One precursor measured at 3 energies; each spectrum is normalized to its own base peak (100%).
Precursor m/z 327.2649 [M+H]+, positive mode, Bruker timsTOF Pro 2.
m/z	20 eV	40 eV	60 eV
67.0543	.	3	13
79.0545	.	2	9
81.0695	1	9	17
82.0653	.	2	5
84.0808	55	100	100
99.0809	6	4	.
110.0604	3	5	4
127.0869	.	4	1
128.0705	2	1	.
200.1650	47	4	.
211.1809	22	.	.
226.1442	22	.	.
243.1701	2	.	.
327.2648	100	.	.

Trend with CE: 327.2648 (C18H35N2O3+) dominant early, 84.0808 (C5H10N+) dominant late.
FRAGMENTS	226.1442 C12H20NO3+, 211.1809 C12H23N2O+, 200.1650 C11H22NO2+, 84.0808 C5H10N+, 81.0695 C6H9+, 67.0543 C5H7+
FORMULA	C18H34N2O3
SMILES	CC(NC(=O)N1CCC(OCC2CCCCO2)CC1)C(C)(C)C
